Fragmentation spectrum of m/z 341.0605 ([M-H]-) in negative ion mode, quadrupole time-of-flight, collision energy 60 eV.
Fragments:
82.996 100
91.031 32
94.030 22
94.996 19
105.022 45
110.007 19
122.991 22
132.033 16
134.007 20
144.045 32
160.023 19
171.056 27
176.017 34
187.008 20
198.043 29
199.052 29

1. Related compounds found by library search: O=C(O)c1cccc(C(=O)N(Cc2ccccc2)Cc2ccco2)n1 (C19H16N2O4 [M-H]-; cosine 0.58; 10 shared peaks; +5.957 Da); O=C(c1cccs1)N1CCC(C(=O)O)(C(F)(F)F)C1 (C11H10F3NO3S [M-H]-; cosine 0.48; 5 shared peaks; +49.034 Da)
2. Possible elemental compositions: C17H14N2O4S (+1.0 ppm), C12H21Cl2N2O3P (+3.2 ppm), C9H19ClN6O2S2 (-6.3 ppm), C16H17F2O2PS (+6.7 ppm); 110 CHNOPSFCl formulas within 10 ppm
3. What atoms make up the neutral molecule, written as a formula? C17H14N2O4S
4. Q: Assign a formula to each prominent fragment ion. 199.052 C11H7N2O2-, 198.043 C11H6N2O2-, 171.056 C10H7N2O-, 105.022 C6H3NO-, 82.996 C4H3S-
5. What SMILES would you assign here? O=C(O)c1cccc(C(=O)N(Cc2ccco2)Cc2cccs2)n1
